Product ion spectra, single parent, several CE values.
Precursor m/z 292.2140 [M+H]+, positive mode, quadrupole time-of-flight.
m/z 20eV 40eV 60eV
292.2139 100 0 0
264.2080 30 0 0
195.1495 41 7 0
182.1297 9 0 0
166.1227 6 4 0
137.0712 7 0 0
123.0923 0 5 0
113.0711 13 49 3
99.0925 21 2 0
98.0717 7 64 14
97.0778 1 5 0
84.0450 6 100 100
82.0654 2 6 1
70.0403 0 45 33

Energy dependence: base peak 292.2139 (C15H26N5O+) at low CE -> 84.0450 (C4H6NO+) at high CE.
formula: C15H25N5O
smiles: CCn1nncc1CNC1CC(=O)N(C2CCCCC2)C1
